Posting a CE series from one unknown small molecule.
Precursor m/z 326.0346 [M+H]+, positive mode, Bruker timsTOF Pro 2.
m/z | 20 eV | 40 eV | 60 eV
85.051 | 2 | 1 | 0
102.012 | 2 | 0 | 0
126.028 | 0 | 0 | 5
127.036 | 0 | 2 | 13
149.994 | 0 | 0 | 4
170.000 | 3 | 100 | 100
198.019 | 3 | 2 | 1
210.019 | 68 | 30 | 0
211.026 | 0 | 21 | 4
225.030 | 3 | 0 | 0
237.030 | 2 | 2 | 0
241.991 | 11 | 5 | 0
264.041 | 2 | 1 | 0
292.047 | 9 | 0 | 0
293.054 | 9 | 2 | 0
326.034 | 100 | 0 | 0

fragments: 241.991 C10H6F2NS2+, 211.026 C10H7F2NS+, 210.019 C10H6F2NS+
formula: C12H9F2N5S2
smiles: Nc1nnc(SCc2nc(-c3c(F)cccc3F)cs2)[nH]1
name: 5-({[4-(2,6-difluorophenyl)-1,3-thiazol-2-yl]methyl}sulfanyl)-4H-1,2,4-triazol-3-amine
